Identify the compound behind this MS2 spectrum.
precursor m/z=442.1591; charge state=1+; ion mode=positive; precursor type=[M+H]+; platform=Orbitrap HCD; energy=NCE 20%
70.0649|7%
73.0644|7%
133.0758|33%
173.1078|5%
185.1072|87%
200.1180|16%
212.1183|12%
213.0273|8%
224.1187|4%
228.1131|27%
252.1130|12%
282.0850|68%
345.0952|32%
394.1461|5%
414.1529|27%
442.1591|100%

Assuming [M+H]+, what neutral mass results? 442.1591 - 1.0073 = 441.1518 Da.
Candidates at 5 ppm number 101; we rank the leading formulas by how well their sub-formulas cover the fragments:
C15H20FN9O6 -0.5 ppm, 100%
C20H22F3N3O5 +1.5 ppm, 100%
C21H18F3N7O -1.5 ppm, 100%
C16H24N7O6P -1.7 ppm, 100%
Although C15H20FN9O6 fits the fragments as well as C21H18F3N7O does, the formula is C21H18F3N7O (-1.5 ppm, RDBE 15).
Main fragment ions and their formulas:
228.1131 C13H14N3O+, loss of C8H5F3N4
212.1183 C13H14N3+, loss of C8H5F3N4O
200.1180 C12H14N3+, loss of C9H5F3N4O
185.1072 C12H13N2+, loss of C9H6F3N5O
173.1078 C11H13N2+, loss of C10H6F3N5O
133.0758 C8H9N2+, loss of C13H10F3N5O
70.0649 C4H8N+, loss of C17H11F3N6O; pyrrolinium (proline/pyrrolidine immonium)
Fragmentation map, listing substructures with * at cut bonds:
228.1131 *C(=O)N1CCCC1c1nc2ccc(C)cc2[nH]1
200.1180 *N1CCCC1c1nc2ccc(C)cc2[nH]1
185.1072 *CCCC(*)c1nc2ccc(C)cc2[nH]1
173.1078 *CCC(*)c1nc2ccc(C)cc2[nH]1
Compound: Cc1ccc2nc(C3CCCN3C(=O)c3cn(-c4ccc(C(F)(F)F)cn4)nn3)[nH]c2c1; Formula: C21H18F3N7O
